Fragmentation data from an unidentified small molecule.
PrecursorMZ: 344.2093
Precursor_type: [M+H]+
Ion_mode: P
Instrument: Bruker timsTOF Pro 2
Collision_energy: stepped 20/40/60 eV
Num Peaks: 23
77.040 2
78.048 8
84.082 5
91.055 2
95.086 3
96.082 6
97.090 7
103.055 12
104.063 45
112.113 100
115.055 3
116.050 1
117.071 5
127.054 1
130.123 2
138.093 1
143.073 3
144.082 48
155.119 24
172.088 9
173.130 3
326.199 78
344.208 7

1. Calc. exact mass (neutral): 343.2008
2. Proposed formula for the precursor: C18H26N5O2+
3. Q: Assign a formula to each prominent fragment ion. 326.199 C18H24N5O+; 112.113 C7H14N+; 104.063 C8H8+
4. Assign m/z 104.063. C8H8+
5. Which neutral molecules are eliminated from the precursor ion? H2O (water) to 326.199
6. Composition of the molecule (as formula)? C18H25N5O2
7. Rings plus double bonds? 9
8. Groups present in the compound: alcohol, urea, benzene ring, pyrrolidine
9. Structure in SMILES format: CC(NC(=O)N1CCCC1C(C)(C)O)c1ccc(-n2ccnn2)cc1
10. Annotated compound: 2-(2-hydroxypropan-2-yl)-N-{1-[4-(1H-1,2,3-triazol-1-yl)phenyl]ethyl}pyrrolidine-1-carboxamide
